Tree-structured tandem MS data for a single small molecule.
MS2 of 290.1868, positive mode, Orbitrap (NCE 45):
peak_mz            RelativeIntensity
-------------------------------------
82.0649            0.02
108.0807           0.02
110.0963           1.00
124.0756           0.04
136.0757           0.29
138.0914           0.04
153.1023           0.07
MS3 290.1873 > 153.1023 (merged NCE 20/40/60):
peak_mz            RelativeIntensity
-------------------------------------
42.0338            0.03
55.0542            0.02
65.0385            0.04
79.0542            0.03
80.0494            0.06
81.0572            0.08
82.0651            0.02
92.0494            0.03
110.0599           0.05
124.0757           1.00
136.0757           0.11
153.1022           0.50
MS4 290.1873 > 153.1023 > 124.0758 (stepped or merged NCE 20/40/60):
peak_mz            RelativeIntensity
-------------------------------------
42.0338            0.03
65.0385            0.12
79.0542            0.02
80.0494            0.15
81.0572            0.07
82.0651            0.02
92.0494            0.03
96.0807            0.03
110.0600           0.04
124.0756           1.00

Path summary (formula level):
C16H24N3O2+ -(C8H11NO)-> C8H13N2O+ -(CH3N)-> C7H10NO+
Q: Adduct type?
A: [M+H]+
Q: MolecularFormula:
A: C16H23N3O2
Q: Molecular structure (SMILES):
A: c1cnc(OC)cc1CCNC(=O)C12CCCC1NCC2
Q: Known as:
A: rac-(3aR,6aS)-N-[2-(2-methoxypyridin-4-yl)ethyl]-octahydrocyclopenta[b]pyrrole-3a-carboxamide
